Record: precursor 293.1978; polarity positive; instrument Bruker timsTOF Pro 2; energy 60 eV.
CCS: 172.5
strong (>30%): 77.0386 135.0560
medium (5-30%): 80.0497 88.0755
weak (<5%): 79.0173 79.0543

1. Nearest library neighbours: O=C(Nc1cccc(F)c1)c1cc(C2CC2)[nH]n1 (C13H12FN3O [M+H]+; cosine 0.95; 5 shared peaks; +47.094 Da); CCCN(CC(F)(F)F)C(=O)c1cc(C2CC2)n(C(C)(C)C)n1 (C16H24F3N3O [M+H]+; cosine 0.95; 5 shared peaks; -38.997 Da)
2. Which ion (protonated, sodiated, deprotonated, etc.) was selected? [M+H]+
3. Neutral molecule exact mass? 292.1899
4. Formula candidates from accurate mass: C8H24N10S (-0.3 ppm), C12H25FN4O3 (-1.9 ppm), C15H24N4O2 (+2.0 ppm), C14H29ClN2O2 (-4.2 ppm), C14H28O6 (+6.6 ppm); 10 CHNOPSFCl formulas within 10 ppm
5. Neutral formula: C15H24N4O2
6. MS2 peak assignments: 135.0560 C7H7N2O+, 88.0755 C4H10NO+, 80.0497 C5H6N+, 79.0543 C6H7+
7. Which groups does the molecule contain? amide, tertiary amine, morpholine, pyrazole
8. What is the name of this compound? 5-cyclopropyl-N-[2-methyl-2-(morpholin-4-yl)propyl]-1H-pyrazole-3-carboxamide
9. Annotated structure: c1(C(=O)NCC(C)(C)N2CCOCC2)cc(C2CC2)[nH]n1
